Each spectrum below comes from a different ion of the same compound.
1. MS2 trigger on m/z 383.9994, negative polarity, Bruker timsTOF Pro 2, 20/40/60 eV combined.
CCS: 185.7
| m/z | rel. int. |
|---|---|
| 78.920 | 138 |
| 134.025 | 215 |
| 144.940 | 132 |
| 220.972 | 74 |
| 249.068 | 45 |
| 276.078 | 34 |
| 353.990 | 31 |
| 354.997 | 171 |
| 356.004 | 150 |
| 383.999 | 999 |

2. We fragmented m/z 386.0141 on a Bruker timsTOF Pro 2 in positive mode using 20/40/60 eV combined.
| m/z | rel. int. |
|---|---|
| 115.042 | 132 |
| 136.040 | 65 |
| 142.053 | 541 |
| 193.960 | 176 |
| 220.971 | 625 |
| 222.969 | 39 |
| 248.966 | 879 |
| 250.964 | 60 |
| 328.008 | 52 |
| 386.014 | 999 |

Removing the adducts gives 385.0067 from 383.9994 as [M-H]-, 385.0068 from 386.0141 as [M+H]+.
Question: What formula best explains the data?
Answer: C17H12BrN3O3
Question: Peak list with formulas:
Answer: from the [M+H]+ precursor, 248.966 C10H6BrN2O+, 220.971 C9H6BrN2+, 142.053 C9H6N2+, 136.040 C7H6NO2+, 115.042 C8H5N+
Question: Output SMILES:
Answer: O=C(Nc1ccc2c(c1)OCO2)c1cccc(-n2cc(Br)cn2)c1
